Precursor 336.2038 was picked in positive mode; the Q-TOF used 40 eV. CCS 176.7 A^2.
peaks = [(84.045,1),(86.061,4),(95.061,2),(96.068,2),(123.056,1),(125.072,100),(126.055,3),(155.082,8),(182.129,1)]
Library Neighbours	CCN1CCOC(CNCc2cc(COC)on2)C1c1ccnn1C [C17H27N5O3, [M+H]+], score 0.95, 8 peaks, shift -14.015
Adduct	[M+H]+
Formula	C16H25N5O3
Groups	methoxy, secondary amine, tertiary amine, morpholine, pyrazole
Smiles	COCc1cc(CNCC2OCCN(C)C2c2ccnn2C)no1
